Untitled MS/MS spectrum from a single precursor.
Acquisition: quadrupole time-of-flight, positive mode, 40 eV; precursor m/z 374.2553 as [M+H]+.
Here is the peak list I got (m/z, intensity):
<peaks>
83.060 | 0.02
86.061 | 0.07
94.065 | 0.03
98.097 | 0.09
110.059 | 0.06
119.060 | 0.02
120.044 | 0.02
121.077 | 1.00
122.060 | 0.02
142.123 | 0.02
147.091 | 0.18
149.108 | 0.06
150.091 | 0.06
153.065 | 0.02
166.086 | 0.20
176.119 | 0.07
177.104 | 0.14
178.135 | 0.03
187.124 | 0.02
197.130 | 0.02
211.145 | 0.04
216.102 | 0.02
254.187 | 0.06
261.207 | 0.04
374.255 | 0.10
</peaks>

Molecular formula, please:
C20H31N5O2
Which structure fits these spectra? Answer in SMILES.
O=C(C1CNCCO1)N1CCCC(CN2CCN(c3ccccn3)CC2)C1
